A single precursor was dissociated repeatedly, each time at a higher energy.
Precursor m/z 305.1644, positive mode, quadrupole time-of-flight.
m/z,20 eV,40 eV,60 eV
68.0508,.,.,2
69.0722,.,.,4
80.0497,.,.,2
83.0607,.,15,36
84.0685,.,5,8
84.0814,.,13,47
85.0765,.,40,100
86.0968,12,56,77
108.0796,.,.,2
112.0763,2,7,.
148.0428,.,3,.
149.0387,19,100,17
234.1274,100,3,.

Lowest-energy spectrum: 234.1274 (C9H20N3O2S+) on top. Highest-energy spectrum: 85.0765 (C4H9N2+) on top.
adduct: [M+H]+
fragments: 234.1274 C9H20N3O2S+; 86.0968 C5H12N+; 85.0765 C4H9N2+; 84.0814 C5H10N+; 83.0607 C4H7N2+
formula: C12H24N4O3S
smiles: C1CCCCN1S(=O)(=O)N1CCN(C(=O)NCC)CC1
